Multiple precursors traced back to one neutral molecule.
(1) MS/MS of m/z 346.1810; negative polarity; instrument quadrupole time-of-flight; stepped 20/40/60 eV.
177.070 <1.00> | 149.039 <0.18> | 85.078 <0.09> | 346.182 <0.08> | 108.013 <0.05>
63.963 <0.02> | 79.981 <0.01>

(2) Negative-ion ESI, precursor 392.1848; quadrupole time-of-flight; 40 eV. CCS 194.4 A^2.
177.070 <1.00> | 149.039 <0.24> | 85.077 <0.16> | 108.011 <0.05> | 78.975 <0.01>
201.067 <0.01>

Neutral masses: 347.1883 from 346.1810 as [M-H]-; 347.1866 from 392.1848 as [M+HCOO]-.
Which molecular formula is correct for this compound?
C15H29N3O4S
Peak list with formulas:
from the [M-H]- precursor, 177.070 C6H13N2O2S-, 149.039 C4H9N2O2S-, 108.013 C2H6NO2S-, 85.078 C4H9N2-
Write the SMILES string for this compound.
CCS(=O)(=O)N1CCN(C(=O)NC2CC(C)(C)OC2(C)C)CC1
